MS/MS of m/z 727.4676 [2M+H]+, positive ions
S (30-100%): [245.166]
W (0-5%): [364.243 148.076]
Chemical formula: C23H29N3O. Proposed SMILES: CNC(=O)c1cccc(CN2CCC(CN3CCc4ccccc43)CC2)c1. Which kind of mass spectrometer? Bruker timsTOF Pro 2. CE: 60 eV. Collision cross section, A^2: 262.1.
